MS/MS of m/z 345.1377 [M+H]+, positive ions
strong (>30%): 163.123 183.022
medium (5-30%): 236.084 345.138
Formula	C17H20N4O2S
Fragments	183.022 C7H7N2O2S+, 163.123 C10H15N2+
Groups	amide; aniline nitrogen; thioether; benzene ring; piperazine; pyrimidine
Smiles	C(=O)(CSc1nc(=O)cc(C)[nH]1)N1CCN(c2ccccc2)CC1
Instrument	Orbitrap ID-X
Collision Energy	NCE 15
